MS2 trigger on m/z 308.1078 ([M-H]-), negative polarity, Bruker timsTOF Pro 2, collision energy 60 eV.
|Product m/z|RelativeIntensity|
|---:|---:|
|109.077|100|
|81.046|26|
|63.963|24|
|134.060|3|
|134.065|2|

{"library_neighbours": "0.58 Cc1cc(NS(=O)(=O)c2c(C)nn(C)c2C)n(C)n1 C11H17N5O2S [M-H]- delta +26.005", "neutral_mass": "309.1147", "candidate_formulas": "C14H19N3O3S (+1.2 ppm), C11H20FN3O4S (-2.5 ppm), C14H22ClF2NS (+6.9 ppm), C10H21ClN5O2P (+9.5 ppm); 39 CHNOPSFCl formulas within 10 ppm", "formula": "C14H19N3O3S", "fragments": "109.077 C6H9N2-; 81.046 C4H5N2-; 63.963 O2S-", "groups": "phenol, aniline nitrogen, sulfonamide, benzene ring, imidazole", "smiles": "CCn1cc(S(=O)(=O)Nc2ccc(C)c(O)c2C)nc1C"}
